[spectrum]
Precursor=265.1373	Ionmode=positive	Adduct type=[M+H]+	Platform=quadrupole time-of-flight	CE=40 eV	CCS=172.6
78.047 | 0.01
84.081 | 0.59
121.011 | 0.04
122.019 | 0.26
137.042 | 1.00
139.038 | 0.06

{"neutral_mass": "264.1296", "candidate_formulas": "C14H20N2OS (+1.5 ppm), C11H21FN2O2S (-2.9 ppm), C13H22ClFO2 (+3.0 ppm), C11H18F6 (-4.7 ppm); 17 CHNOPSFCl formulas within 10 ppm", "formula": "C14H20N2OS", "fragments": "137.042 C8H9S+, 122.019 C7H6S+, 121.011 C7H5S+, 84.081 C5H10N+", "smiles": "CSc1ccc(CNC(=O)C2CCCCN2)cc1"}
